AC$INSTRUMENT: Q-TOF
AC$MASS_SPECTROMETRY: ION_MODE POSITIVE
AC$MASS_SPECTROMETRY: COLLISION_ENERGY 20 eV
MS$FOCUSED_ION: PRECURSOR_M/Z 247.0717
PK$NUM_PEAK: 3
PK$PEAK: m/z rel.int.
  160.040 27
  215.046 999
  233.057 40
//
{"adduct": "[M+H]+", "candidate_formulas": "C12H10N2O4 (+1.5 ppm), C9H17ClF2OS (-5.1 ppm), C10H7FN6O (-8.6 ppm); 26 CHNOPSFCl formulas within 10 ppm", "formula": "C12H10N2O4", "fragments": "233.057 C11H9N2O4+, 215.046 C11H7N2O3+", "groups": "ester; methoxy; benzene ring; pyrazole", "smiles": "COC(=O)c1cc(-c2ccc3c(c2)OCO3)[nH]n1", "name": "methyl 5-(1,3-dioxaindan-5-yl)-1H-pyrazole-3-carboxylate"}
